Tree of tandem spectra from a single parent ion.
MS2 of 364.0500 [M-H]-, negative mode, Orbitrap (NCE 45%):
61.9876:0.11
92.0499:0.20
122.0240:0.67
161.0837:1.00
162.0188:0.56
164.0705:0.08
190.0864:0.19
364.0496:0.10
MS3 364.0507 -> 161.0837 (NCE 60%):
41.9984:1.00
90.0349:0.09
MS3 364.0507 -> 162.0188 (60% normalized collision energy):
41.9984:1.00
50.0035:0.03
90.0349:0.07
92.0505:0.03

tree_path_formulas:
C18H16Cl2NO3- -(C8H5Cl2O2)-> C10H11NO-
C18H16Cl2NO3- -(C10H12Cl2)-> C8H4NO3-
Which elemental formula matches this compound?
C18H17Cl2NO3
Any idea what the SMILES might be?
CC(C)C(=O)Nc1cccc(C(=O)OCc2ccc(Cl)c(Cl)c2)c1
